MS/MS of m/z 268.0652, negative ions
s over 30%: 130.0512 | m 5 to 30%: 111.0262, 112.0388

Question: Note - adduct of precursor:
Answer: [M-H]-
Question: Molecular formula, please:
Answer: C12H15NO4S
Question: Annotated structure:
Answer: O=C(O)C1CN(C(=O)CCc2cccs2)CCO1
Question: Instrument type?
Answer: Bruker timsTOF Pro 2
Question: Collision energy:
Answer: 60 eV
Question: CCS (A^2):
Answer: 161.1
